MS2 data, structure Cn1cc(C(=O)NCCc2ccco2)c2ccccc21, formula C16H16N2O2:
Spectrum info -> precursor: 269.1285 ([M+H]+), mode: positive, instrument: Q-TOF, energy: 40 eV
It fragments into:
High, above 30% of base peak: [158.0610]
Mid, 5-30%: [67.0542; 95.0495; 117.0579; 130.0656; 132.0816]
Low, below 5%: [91.0545; 103.0546]
CCS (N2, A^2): 160.2
